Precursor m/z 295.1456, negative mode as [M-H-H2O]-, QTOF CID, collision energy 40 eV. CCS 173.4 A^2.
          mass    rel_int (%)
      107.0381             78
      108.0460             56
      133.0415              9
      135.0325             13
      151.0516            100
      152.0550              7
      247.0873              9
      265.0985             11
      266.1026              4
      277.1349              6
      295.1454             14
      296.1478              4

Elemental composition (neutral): C18H22N2O3. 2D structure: O=C(c1cc(C)no1)N1CCC(Oc2ccc(C)c(C)c2)CC1. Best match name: 4-(3,4-dimethylphenoxy)-1-(3-methyl-1,2-oxazole-5-carbonyl)piperidine.
